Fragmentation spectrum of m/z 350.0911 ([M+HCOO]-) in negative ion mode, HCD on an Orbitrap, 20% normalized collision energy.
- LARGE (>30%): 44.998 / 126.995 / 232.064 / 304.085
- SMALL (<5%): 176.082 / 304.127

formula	C15H16ClN3O2
neutral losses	CH2O2 (formic acid from the adduct) to 304.085
groups	amide, benzene ring, pyrimidine, aryl chloride
smiles	Cc1cc(CNC(=O)C(C)Oc2cccc(Cl)c2)ncn1
